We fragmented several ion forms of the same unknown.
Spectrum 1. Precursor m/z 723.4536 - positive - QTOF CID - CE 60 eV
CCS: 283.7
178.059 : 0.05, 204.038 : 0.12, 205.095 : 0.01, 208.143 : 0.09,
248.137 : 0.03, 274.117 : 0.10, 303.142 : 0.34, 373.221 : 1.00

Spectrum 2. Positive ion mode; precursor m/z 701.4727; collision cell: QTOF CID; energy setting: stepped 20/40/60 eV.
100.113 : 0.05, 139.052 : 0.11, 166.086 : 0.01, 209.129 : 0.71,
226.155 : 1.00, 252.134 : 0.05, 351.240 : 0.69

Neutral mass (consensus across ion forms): 350.2322 from 723.4536 as [2M+Na]+, 350.2327 from 701.4727 as [2M+H]+
Top-ranked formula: C18H30N4O3
Interpreted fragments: from the [2M+H]+ precursor, 351.240 C18H31N4O3+; 252.134 C12H18N3O3+; 226.155 C11H20N3O2+; 209.129 C11H17N2O2+; 139.052 C6H7N2O2+
Structure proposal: C1CCCC(NC(=O)NCCNC(=O)c2cc(C(CC)CC)no2)C1
Proposed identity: N-{2-[(cyclohexylcarbamoyl)amino]ethyl}-3-(pentan-3-yl)-1,2-oxazole-5-carboxamide
